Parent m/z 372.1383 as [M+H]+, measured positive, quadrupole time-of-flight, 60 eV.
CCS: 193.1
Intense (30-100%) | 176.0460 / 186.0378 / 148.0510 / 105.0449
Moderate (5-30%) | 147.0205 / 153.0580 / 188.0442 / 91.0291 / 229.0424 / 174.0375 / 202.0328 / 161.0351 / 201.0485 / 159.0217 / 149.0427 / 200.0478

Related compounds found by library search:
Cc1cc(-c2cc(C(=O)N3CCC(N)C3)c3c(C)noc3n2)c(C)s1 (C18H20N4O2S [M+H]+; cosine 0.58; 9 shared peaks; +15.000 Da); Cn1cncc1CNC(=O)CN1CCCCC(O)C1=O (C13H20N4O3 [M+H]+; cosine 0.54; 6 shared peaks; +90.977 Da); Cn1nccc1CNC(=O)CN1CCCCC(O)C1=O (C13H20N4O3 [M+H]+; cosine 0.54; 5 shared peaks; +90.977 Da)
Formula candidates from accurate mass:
C19H18F5NO (+0.5 ppm), C19H21N3O3S (+1.8 ppm), C11H17N9O6 (+2.3 ppm); 96 CHNOPSFCl formulas within 10 ppm
Assigned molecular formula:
C19H21N3O3S
Please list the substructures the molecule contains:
amide, pyridine, thiophene
Name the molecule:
6-(2,5-dimethylthiophen-3-yl)-3-methyl-N-[(oxolan-2-yl)methyl]-[1,2]oxazolo[5,4-b]pyridine-4-carboxamide
Deduced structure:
Cc1cc(-c2cc(C(=O)NCC3CCCO3)c3c(C)noc3n2)c(C)s1
